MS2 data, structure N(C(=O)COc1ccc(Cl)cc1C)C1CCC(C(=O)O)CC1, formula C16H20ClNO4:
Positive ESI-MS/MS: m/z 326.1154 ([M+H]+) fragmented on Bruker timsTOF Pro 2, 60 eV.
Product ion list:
65.0397  29 [C5H5+]
77.0388  69 [C6H5+]
79.0542  123 [C6H7+]
81.0701  309 [C6H9+]
89.0384  345 [C7H5+]
91.0545  119 [C7H7+]
98.9995  130 [C5H4Cl+]
106.0617  21
106.0664  27 [C7H8N+]
107.0489  21 [C7H7O+]
112.0409  59 [C5H6NO2+]
125.0157  999 [C7H6Cl+]
126.0907  58 [C7H12NO+]
155.0268  74 [C8H8ClO+]
166.0895  48
Ion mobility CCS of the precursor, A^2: 179.7
